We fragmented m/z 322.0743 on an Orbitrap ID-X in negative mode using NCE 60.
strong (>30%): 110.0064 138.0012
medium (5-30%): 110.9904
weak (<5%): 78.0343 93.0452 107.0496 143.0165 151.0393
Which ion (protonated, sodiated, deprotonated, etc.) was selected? [M-H]-
Which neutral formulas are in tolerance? C8H20ClF2N5S2 (-0.3 ppm), C13H19F2NO2S2 (-2.9 ppm), C15H17NO5S (-3.6 ppm), C7H19ClFN5O4S (-4.5 ppm); 35 CHNOPSFCl formulas within 5 ppm
Candidate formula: C15H17NO5S
What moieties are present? carboxylic acid; ester; amide; methoxy; thiophene
Give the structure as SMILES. COC(=O)c1cc(C)sc1NC(=O)C1CC=CCC1C(=O)O
